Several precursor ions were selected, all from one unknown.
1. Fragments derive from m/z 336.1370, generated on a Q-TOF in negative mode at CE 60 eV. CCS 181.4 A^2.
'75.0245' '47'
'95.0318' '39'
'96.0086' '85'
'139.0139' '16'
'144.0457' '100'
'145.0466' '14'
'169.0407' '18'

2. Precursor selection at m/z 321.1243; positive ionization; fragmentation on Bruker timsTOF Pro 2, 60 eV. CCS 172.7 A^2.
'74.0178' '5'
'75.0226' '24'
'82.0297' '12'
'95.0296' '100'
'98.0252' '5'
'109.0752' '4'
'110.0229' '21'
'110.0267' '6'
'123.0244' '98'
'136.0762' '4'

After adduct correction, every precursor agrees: 337.1443 from 336.1370 as [M-H]-; 337.1436 from 321.1243 as [M+H-NH3]+.
formula	C16H20FN3O4
fragments	from the [M+H-NH3]+ precursor, 136.0762 C8H10NO+; 123.0244 C7H4FO+; 110.0229 C5H4NO2+; 95.0296 C6H4F+; 75.0226 C6H3+
name	4-(3-ethoxyazetidin-1-yl)-3-[(2-fluorophenyl)formamido]-4-oxobutanamide
smiles	c1cccc(F)c1C(=O)NC(CC(N)=O)C(=O)N1CC(OCC)C1
